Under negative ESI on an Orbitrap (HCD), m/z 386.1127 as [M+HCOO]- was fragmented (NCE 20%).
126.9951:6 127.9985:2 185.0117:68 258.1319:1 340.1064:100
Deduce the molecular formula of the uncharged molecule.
C15H20ClN3O4
Neutral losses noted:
CH2O2 (formic acid from the adduct) to 340.1064
Number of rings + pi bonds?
7
Any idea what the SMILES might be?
COC(=O)c1ncc(NC(=O)NCC2CCCC(C)O2)cc1Cl
